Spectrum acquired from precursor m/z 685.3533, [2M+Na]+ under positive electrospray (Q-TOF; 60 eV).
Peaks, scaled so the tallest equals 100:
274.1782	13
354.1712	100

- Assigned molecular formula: C16H29NO4S
- Structure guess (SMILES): CC1(CNC(=O)C2(S(C)(=O)=O)CCOCC2)CCCCCC1
